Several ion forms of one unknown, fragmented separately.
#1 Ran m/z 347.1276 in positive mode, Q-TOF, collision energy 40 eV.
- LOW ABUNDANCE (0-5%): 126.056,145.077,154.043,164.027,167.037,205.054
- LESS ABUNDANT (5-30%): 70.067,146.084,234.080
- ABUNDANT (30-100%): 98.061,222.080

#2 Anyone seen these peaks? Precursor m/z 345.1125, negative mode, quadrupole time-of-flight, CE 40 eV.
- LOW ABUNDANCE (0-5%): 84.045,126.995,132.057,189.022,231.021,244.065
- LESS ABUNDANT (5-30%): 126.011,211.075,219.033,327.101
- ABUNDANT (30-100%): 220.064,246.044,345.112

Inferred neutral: 346.1203 from 347.1276 as [M+H]+, 346.1198 from 345.1125 as [M-H]-
Formula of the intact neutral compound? C17H19ClN4O2
Formula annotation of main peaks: from the [M+H]+ precursor, 234.080 C12H13ClN3+, 222.080 C11H13ClN3+, 126.056 C6H8NO2+, 98.061 C5H8NO+, 70.067 C4H8N+
Proposed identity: N-[1-(4-chlorophenyl)-3,4-dimethyl-1H-pyrazol-5-yl]-2-(2-oxopyrrolidin-1-yl)acetamide
Please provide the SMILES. Cc1nn(-c2ccc(Cl)cc2)c(NC(=O)CN2CCCC2=O)c1C
